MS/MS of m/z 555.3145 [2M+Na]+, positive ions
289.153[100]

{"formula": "C14H22N2O3", "instrument": "Bruker timsTOF Pro 2", "collision_energy": "20 eV", "ccs": "229.9"}
